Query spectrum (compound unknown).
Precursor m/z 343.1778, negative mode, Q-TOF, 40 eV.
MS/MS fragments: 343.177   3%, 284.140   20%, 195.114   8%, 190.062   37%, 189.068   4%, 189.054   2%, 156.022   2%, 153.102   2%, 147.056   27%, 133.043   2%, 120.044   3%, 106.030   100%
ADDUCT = [M-H]-
NEUTRAL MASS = 344.1848
PRECURSOR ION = C18H23N4O3-
FRAGMENTS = 284.140 C16H18N3O2-; 195.114 C10H15N2O2-; 190.062 C9H8N3O2-; 189.068 C10H9N2O2-; 147.056 C8H7N2O-
FORMULA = C18H24N4O3
RDBE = 9
GROUPS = amide, pyridine
SMILES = Cc1cc(C(=O)NC(CC(N)=O)C2CCCCC2)c2c(C)noc2n1
